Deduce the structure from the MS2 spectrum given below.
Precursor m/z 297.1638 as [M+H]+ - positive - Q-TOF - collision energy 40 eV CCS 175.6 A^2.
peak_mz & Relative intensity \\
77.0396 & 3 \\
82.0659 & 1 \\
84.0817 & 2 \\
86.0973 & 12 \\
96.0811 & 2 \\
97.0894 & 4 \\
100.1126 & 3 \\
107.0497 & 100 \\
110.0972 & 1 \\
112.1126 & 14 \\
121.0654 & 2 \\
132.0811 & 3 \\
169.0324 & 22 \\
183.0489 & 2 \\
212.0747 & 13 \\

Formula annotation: C15H24N2O2S
Structure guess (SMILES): CN1CCN(Cc2ccc(S(C)(=O)=O)cc2)C(C)(C)C1
